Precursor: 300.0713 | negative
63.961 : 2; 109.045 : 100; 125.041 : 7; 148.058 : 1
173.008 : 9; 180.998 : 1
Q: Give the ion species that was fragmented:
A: [M-H]-
Q: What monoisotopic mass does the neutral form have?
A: 301.0784
Q: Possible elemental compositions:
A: C13H16FNO4S (+0.6 ppm), C10H17F2NO5S (-3.2 ppm), C13H13F2NO5 (+8.0 ppm); 44 CHNOPSFCl formulas within 10 ppm
Q: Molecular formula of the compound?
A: C13H16FNO4S
Q: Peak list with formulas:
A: 173.008 C7H6FO2S-, 109.045 C7H6F-
Q: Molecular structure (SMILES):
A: Cc1cc(S(=O)(=O)N(CC(=O)O)C2CCC2)ccc1F
Q: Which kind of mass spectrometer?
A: Bruker timsTOF Pro 2
Q: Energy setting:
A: 60 eV
Q: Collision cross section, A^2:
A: 175.6
